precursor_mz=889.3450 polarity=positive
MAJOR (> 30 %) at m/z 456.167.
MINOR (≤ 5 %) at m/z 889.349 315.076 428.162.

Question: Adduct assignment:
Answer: [2M+Na]+
Question: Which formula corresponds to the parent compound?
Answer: C20H27N5O4S
Question: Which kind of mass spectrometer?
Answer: Bruker timsTOF Pro 2
Question: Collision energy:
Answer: stepped 20/40/60 eV
Question: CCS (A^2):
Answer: 293.1
